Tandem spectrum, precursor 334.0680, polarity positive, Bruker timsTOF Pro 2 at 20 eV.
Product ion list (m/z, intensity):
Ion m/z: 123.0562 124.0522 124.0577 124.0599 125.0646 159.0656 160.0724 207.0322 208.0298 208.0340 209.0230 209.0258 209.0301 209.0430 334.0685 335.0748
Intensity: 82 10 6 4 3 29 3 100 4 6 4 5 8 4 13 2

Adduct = [M+Na]+
Formula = C15H15F2NO2S
Precursor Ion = C15H15F2NNaO2S+
Fragments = 207.0322 C8H10NNaO2S+
Smiles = CCOc1cccc(CS(=O)Cc2c(F)cccc2F)n1
Name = 2-{[(2,6-difluorophenyl)methanesulfinyl]methyl}-6-ethoxypyridine
